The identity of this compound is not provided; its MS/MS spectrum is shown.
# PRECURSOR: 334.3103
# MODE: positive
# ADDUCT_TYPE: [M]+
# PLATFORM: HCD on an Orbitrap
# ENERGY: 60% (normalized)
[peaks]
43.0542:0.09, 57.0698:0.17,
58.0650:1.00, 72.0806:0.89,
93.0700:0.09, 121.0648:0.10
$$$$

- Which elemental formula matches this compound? C22H40NO+
- Molecular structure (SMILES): CCCCCCCCCCCC[N+](C)(C)CCOc1ccccc1
- What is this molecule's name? Domiphen
